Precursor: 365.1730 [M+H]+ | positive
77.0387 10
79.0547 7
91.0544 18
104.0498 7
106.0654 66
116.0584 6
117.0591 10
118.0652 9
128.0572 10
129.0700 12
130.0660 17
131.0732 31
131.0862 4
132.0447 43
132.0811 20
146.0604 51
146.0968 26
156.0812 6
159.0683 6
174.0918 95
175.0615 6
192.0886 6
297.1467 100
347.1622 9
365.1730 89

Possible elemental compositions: C19H20N6O2 (+2.6 ppm), C16H24N6O2S (-6.6 ppm), C15H28ClF3O4 (+8.0 ppm), C13H25ClN6O4 (+8.6 ppm); 75 CHNOPSFCl formulas within 10 ppm
What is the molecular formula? C19H20N6O2
Which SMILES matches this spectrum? Cc1cc(C)n2nc(C(=O)NCc3cccc(NC(=O)C4CC4)c3)nc2n1
State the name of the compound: N-[(3-cyclopropaneamidophenyl)methyl]-5,7-dimethyl-[1,2,4]triazolo[1,5-a]pyrimidine-2-carboxamide
Instrument: Bruker timsTOF Pro 2
Energy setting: 20/40/60 eV combined
CCS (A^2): 185.6
